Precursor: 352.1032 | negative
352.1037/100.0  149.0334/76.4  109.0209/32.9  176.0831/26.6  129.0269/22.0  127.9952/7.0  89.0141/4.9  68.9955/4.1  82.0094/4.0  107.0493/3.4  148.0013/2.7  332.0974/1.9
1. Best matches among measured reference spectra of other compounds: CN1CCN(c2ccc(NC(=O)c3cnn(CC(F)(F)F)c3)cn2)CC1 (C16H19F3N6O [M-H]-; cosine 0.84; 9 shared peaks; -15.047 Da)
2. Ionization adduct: [M-H]-
3. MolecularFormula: C15H14F3N5O2
4. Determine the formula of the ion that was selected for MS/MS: C15H13F3N5O2-
5. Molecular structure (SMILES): O=C(Nc1ccc(N2CCCC2=O)cn1)c1cnn(CC(F)(F)F)c1
6. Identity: N-[5-(2-oxopyrrolidin-1-yl)pyridin-2-yl]-1-(2,2,2-trifluoroethyl)-1H-pyrazole-4-carboxamide
7. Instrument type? Bruker timsTOF Pro 2
8. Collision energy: stepped 20/40/60 eV
9. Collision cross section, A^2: 189.8
